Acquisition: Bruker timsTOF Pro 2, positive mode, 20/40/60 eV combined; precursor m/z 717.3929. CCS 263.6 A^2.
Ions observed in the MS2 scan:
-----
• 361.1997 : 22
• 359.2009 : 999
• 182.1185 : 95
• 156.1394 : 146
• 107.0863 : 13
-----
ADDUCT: [2M+H]+
FORMULA: C17H30N2O4S
SMILES: COCC1(C2CCC2)CN(C(=O)NCCC2CCS(=O)(=O)CC2)C1
